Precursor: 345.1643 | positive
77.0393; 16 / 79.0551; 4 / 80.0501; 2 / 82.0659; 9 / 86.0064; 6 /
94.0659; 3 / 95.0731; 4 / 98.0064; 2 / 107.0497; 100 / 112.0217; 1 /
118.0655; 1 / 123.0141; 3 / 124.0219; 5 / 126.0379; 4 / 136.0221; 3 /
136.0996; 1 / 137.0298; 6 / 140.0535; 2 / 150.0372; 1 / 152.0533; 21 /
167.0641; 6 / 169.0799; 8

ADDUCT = [M+H]+
CANDIDATE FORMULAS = C19H24N2O2S (+3.4 ppm), C14H24F4N2OS (+7.2 ppm), C12H21FN8OS (+7.9 ppm); 62 CHNOPSFCl formulas within 10 ppm
FORMULA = C19H24N2O2S
SMILES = CC(C)Oc1ccc(CC(=O)N2CCC(c3nccs3)CC2)cc1
INSTRUMENT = Bruker timsTOF Pro 2
COLLISION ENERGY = 60 eV
CCS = 190.3
